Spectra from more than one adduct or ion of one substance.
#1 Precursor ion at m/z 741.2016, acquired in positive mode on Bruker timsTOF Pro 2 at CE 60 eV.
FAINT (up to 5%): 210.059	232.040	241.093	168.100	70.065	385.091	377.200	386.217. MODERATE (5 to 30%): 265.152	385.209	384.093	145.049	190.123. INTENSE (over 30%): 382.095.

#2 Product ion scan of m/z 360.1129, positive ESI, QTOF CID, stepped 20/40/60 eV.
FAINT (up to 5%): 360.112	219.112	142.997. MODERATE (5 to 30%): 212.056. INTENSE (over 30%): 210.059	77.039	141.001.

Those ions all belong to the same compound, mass 359.1062 from 741.2016 as [2M+Na]+; 359.1056 from 360.1129 as [M+H]+.
1. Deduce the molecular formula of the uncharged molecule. C16H17N5O3S
2. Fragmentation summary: from the [M+H]+ precursor, 210.059 C10H12NO2S+, 141.001 C6H5O2S+, 77.039 C6H5+
3. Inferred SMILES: Cc1cc(-c2noc(C3CCCN3S(=O)(=O)c3ccccc3)n2)n[nH]1
